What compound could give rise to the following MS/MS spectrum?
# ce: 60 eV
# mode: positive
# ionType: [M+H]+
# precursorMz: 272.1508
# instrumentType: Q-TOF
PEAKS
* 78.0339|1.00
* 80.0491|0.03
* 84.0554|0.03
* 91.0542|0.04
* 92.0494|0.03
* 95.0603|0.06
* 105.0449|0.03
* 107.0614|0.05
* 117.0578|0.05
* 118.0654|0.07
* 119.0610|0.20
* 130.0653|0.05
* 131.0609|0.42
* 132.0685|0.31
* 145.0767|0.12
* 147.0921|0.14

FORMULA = C14H17N5O
SMILES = CC(=O)Nc1ccn(C2CCN(c3ccccn3)C2)n1
